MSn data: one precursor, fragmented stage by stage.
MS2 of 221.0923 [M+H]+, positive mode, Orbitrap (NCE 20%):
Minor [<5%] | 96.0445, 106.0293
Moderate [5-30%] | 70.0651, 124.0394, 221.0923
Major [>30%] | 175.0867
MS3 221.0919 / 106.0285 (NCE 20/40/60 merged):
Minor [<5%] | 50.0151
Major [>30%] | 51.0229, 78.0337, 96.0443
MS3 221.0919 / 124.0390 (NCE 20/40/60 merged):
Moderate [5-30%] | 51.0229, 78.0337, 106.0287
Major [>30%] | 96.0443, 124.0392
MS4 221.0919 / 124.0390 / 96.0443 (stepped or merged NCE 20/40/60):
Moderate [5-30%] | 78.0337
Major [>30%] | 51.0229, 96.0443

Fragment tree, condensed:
C11H13N2O3+, minus C5H9NO2 gives C6H4NO+
C11H13N2O3+, minus C5H7NO gives C6H6NO2+, minus CO gives C5H6NO+
{"formula": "C11H12N2O3", "smiles": "O=C(O)C1CCCN1C(=O)c1ccccn1"}
